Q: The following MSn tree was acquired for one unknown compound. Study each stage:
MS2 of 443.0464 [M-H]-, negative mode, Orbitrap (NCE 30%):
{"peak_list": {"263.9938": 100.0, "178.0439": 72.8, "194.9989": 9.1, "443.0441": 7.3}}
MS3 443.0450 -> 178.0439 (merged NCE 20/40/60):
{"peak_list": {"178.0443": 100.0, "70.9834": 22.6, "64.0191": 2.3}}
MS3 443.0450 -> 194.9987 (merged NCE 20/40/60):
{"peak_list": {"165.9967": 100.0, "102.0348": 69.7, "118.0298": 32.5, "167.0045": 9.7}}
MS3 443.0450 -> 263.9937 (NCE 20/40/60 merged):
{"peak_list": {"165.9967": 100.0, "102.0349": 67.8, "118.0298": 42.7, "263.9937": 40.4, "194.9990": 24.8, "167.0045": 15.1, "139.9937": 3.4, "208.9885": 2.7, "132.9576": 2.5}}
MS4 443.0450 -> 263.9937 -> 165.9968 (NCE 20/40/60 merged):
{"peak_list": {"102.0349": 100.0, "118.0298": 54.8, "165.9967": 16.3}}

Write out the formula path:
C17H14F3N4O3S2- -(C9H6F3NO3S)-> C8H8N3S-
1. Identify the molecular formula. C17H15F3N4O3S2
2. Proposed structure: Cc1nnc2sc(C(=O)NCc3ccc(S(=O)(=O)C(F)(F)F)cc3)c(N)c2c1C
